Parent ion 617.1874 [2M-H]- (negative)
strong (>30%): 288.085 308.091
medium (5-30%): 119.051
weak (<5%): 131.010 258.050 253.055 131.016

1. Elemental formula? C16H14F3NO2
2. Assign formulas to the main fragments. 308.091 C16H13F3NO2-, 288.085 C16H12F2NO2-, 258.050 C15H8F2O2-, 253.055 C15H8FNO2-
3. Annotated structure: CC(c1cccc(O)c1)N(C)C(=O)c1ccc(F)c(F)c1F
4. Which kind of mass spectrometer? Bruker timsTOF Pro 2
5. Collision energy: 40 eV
6. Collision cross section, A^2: 226.1
